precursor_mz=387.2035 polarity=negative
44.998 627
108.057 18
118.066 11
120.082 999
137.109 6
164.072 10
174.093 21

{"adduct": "[M+HCOO]-", "candidate_formulas": "C19H26N4O2 (-0.8 ppm), C16H30ClF3N2 (+1.0 ppm), C11H30N6O4S (+1.1 ppm), C13H32Cl2N6 (-3.7 ppm), C12H23FN10O (+3.7 ppm); 17 CHNOPSFCl formulas within 5 ppm", "formula": "C19H26N4O2", "precursor_ion": "C20H27N4O4-", "smiles": "C(C1CCCO1)n1cc(NC(C)C(=O)Nc2ccc(C)c(C)c2)cn1", "instrument": "Orbitrap ID-X", "collision_energy": "NCE 60%"}
